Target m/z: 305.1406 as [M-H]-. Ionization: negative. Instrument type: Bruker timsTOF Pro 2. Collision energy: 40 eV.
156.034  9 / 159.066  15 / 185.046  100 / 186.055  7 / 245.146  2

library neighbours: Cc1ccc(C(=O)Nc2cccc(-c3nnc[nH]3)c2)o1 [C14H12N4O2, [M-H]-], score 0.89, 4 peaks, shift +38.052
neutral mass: 306.1481
candidate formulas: C18H18N4O (-0.6 ppm), C8H19FN10S (-6.6 ppm), C10H22F4N4S (-7.4 ppm); 28 CHNOPSFCl formulas within 10 ppm
formula: C18H18N4O
precursor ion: C18H17N4O-
fragments: 186.055 C9H6N4O-; 185.046 C9H5N4O-; 159.066 C8H7N4-
smiles: Cc1ccc(C)c(CC(=O)Nc2cccc(-c3nnc[nH]3)c2)c1
